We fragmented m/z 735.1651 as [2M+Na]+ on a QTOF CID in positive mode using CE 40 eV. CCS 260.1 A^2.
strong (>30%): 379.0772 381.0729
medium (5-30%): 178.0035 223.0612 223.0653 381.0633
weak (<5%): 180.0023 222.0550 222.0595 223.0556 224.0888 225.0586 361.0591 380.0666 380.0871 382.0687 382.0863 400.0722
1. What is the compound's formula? C15H18ClFN4OS
